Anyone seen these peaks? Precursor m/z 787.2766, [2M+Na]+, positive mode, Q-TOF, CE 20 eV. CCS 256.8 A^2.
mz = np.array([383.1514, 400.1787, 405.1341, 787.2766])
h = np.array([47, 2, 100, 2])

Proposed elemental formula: C20H19FN4O3
